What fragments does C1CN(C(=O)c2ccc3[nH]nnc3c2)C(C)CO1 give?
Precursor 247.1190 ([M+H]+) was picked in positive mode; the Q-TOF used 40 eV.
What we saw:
• 63.023/0.06
• 70.029/0.05 <C3H4NO+>
• 90.034/0.79
• 118.029/1.00
• 146.035/0.78 <C7H4N3O+>
